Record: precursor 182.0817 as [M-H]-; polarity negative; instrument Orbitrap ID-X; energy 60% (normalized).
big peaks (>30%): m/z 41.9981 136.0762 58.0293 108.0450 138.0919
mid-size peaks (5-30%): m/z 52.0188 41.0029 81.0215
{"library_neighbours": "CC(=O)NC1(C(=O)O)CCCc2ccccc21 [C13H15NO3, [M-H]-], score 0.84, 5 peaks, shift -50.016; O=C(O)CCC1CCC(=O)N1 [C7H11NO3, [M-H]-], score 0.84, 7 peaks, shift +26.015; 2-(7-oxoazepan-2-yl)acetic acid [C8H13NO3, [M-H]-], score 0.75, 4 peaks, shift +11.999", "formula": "C9H13NO3", "rdbe": "4", "smiles": "O=C1CC2CCC(C(=O)O)CC2N1", "name": "2-oxo-octahydro-1H-indole-6-carboxylic acid"}
